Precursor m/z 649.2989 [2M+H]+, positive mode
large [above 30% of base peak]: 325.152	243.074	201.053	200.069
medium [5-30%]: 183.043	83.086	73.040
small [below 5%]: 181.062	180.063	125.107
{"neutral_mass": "324.1449", "formula": "C17H19F3N2O", "fragments": "325.152 C17H20F3N2O+; 243.074 C11H10F3N2O+; 200.069 C10H9F3N+; 83.086 C6H11+; 73.040 C2H5N2O+", "smiles": "O=C(NCC#Cc1cccc(C(F)(F)F)c1)NC1CCCCC1", "instrument": "Bruker timsTOF Pro 2", "collision_energy": "60 eV", "ccs": "255.9"}
